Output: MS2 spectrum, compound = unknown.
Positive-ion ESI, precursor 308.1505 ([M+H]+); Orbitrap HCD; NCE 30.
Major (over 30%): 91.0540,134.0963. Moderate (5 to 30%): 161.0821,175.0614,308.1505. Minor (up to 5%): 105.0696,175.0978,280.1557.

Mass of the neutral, [M+H]+ basis: 308.1505 - 1.0073 = 307.1432 Da
Of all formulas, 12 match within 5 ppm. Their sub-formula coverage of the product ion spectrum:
C17H17N5O -0.3 ppm, 100%
C9H19ClFN9 -1.2 ppm, 94%
C17H25NS2 +1.2 ppm, 92%
C14H18FN5O2 -4.0 ppm, 99%
Tie-break: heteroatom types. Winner C17H17N5O (-0.3 ppm, RDBE 12); runner-up C14H18FN5O2 needs more element kinds.
Major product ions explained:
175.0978 C9H11N4+, loss of C8H7NO
175.0614 C8H7N4O+, loss of C9H11N
161.0821 C8H9N4+, loss of C9H9NO
134.0963 C9H12N+, loss of C8H6N4O
91.0540 C7H7+, loss of C10H11N5O; benzyl/tropylium
Bond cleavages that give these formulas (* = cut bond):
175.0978 *CCN(C*)c1nccn2nccc12
175.0614 *C(=O)CN(*)c1nccn2nccc12
134.0963 *CCN(*)Cc1ccccc1
91.0540 *Cc1ccccc1
Compound: 1-benzyl-4-{pyrazolo[1,5-a]pyrazin-4-yl}piperazin-2-one. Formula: C17H17N5O. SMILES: O=C1CN(c2nccn3nccc23)CCN1Cc1ccccc1.
